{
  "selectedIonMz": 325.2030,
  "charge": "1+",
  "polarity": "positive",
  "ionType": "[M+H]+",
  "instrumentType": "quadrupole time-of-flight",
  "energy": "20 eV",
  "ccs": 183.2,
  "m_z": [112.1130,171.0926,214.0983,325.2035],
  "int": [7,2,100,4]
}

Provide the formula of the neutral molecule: C19H24N4O. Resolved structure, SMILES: O=C(NCc1nc2ccccc2n1C1CC1)N1CCCC2(CC2)C1.
